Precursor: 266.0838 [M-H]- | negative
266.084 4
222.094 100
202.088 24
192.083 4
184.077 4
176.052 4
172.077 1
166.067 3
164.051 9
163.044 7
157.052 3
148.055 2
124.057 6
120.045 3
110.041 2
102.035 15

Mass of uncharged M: 267.0907. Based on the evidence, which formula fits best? C13H14FNO4. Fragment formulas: 222.094 C12H13FNO2-; 202.088 C12H12NO2-; 184.077 C12H10NO-; 176.052 C10H7FNO-; 164.051 C12H6N-; 163.044 C9H6FNO-; 124.057 C7H7FN-; 102.035 C7H4N-. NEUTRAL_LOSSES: CO2 (carbon dioxide) to 222.094. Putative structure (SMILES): O=C(O)Cc1ccc(NC(=O)C2CCCO2)cc1F. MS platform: Bruker timsTOF Pro 2. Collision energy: 20/40/60 eV combined. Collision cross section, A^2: 226.6.
